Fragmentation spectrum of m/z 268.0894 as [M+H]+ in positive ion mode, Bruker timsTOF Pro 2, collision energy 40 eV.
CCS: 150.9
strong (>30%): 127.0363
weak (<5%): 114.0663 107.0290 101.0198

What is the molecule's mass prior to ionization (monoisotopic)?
267.0819
Formulas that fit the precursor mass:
C12H11F2N3O2 (+0.7 ppm), C7H12ClF2N7 (+3.9 ppm), C12H14FN3OS (-7.6 ppm); 20 CHNOPSFCl formulas within 10 ppm
Which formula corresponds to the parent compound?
C12H11F2N3O2
Formula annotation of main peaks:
127.0363 C7H5F2+, 114.0663 C4H8N3O+
Predicted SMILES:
CC(NC(=O)Cc1c(F)cccc1F)c1ncon1
